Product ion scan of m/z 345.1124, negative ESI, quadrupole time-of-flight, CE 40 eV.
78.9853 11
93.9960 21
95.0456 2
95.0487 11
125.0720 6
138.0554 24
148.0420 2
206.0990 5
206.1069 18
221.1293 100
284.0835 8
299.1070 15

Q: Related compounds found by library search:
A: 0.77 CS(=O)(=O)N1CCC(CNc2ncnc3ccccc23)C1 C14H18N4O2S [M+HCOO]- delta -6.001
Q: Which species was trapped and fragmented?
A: [M+HCOO]-
Q: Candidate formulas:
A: C13H20N2O4S (-0.6 ppm), C13H26ClFS2 (-2.2 ppm), C15H22Cl2N2 (-6.0 ppm); 45 CHNOPSFCl formulas within 10 ppm
Q: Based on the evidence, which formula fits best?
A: C13H20N2O4S
Q: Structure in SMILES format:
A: Cc1coc(C)c1C(=O)NCC1CCN(S(C)(=O)=O)C1
